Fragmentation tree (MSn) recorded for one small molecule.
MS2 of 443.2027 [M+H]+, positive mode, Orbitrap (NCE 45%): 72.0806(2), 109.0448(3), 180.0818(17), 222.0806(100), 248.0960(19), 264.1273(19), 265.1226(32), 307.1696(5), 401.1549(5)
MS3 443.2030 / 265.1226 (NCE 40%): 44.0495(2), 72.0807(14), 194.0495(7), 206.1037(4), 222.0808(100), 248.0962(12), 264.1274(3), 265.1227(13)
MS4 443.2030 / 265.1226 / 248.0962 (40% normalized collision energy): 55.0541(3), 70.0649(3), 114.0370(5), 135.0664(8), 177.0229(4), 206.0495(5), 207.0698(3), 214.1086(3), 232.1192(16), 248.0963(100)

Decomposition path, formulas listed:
C22H28FN6OS+, minus C11H11FO gives C11H17N6S+, minus H3N gives C11H14N5S+
Elemental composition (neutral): C22H27FN6OS. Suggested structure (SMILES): CC(C)Sc1nc(N2CCCC2)c2cnn(CCNC(=O)Cc3ccc(F)cc3)c2n1.
